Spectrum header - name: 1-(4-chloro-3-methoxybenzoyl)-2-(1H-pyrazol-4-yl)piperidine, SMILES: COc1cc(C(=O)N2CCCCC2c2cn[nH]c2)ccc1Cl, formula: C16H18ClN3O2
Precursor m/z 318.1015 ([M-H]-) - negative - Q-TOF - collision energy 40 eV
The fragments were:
mz: 91.0191, 93.0453, 105.0458, 106.0534, 119.0608, 125.9878, 126.9945, 133.0522, 133.0763, 141.0109, 146.0246, 147.0315, 160.0392, 170.0008, 176.0823, 182.0015, 184.0157, 196.0167, 208.0155, 318.1006
RA: 41.7, 4.1, 9.3, 43.3, 21.6, 29.6, 34.4, 3.7, 13.0, 37.7, 8.5, 6.8, 20.8, 17.5, 94.0, 100.0, 4.6, 65.7, 9.3, 42.7
annotation: C6H3O-, C5H5N2-, C6H5N2-, C6H6N2-, C7H7N2-, -, C6H4ClO-, -, C8H9N2-, C7H6ClO-, C8H4NO2-, -, C9H6NO2-, C7H5ClNO2-, C9H10N3O-, C8H5ClNO2-, -, C9H7ClNO2-, -, C16H17ClN3O2-
Ion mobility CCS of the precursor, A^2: 175.2
